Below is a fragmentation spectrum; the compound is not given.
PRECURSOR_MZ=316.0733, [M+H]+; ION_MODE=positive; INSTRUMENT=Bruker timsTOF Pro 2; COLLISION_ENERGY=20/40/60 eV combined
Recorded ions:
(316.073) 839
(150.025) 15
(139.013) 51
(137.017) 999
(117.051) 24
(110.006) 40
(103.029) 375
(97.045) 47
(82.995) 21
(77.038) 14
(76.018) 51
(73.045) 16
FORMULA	C13H12F3N3OS
SMILES	CC(NC(=O)c1nc2cccnc2s1)(C1CC1)C(F)(F)F
